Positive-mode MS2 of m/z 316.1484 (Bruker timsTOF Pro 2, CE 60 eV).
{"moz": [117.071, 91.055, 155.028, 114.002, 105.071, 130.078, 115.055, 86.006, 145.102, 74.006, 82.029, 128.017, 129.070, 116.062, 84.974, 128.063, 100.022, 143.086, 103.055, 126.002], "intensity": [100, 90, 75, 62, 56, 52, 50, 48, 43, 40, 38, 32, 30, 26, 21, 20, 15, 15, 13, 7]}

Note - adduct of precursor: [M+H]+. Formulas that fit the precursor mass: C17H21N3OS (+1.9 ppm), C14H19F2N3O3 (+5.3 ppm), C13H21N3O6 (-6.1 ppm), C9H17F4N7O (-6.2 ppm); 35 CHNOPSFCl formulas within 10 ppm. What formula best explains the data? C17H21N3OS. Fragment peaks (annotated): 155.028 C6H7N2OS+; 130.078 C10H10+; 117.071 C9H9+; 105.071 C8H9+; 91.055 C7H7+. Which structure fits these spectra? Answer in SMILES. CNc1snc(C)c1C(=O)NCC1CCCc2ccccc21.
